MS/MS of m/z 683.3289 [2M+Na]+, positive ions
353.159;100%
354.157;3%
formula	C17H22N4O3
fragments	353.159 C17H22N4NaO3+
instrument	Bruker timsTOF Pro 2
collision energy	20 eV
ccs	257.4
